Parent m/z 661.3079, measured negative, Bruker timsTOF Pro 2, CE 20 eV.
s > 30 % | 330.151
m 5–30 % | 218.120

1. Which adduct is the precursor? [2M-H]-
2. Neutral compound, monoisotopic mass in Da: 331.1584
3. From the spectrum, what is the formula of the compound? C19H22FNO3
4. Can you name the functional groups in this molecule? amide; phenol; benzene ring; aryl fluoride
5. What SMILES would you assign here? CN(CCc1ccccc1O)C(=O)C(C)(C)Oc1ccc(F)cc1
